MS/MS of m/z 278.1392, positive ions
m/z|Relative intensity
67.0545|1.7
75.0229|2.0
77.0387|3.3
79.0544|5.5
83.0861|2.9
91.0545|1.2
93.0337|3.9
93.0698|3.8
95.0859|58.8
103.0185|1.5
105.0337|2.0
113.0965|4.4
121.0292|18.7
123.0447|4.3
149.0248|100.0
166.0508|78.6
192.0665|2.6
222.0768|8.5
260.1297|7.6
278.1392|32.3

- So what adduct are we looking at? [M+H]+
- Enter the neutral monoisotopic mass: 277.1314
- Which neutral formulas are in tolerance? C15H19NO4 (+1.9 ppm), C16H15N5 (-3.0 ppm), C10H19F4NO3 (+6.6 ppm); 15 CHNOPSFCl formulas within 10 ppm
- What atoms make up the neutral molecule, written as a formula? C15H19NO4
- Best-matching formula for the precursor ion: C15H20NO4+
- Major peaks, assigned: 260.1297 C15H18NO3+; 222.0768 C11H12NO4+; 166.0508 C8H8NO3+; 149.0248 C8H5O3+; 121.0292 C7H5O2+; 113.0965 C7H13O+; 95.0859 C7H11+; 79.0544 C6H7+
- What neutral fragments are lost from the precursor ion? H2O (water) to 260.1297
- Write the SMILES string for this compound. CCC1CC(NC(=O)c2ccc(C(=O)O)cc2)CCO1
- Which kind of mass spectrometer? Bruker timsTOF Pro 2
- CE: 20/40/60 eV combined
- CCS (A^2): 167.6
